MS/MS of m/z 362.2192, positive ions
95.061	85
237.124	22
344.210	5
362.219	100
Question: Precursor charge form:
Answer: [M+H]+
Question: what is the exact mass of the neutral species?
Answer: 361.2114
Question: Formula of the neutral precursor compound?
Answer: C18H27N5O3
Question: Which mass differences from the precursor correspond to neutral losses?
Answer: H2O (water) to 344.210
Question: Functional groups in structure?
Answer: amide; methoxy; imidazole; pyrazole
Question: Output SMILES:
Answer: COCCn1nc2c(c1C(=O)N(C)Cc1cncn1C)CC(C)OC2C
Question: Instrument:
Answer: Bruker timsTOF Pro 2
Question: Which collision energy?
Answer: stepped 20/40/60 eV
Question: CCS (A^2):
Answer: 192.2
